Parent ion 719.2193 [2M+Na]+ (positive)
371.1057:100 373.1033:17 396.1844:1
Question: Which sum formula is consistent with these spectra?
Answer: C17H18ClFN4O
Question: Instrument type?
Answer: Bruker timsTOF Pro 2
Question: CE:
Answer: stepped 20/40/60 eV
Question: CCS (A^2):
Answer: 267.8
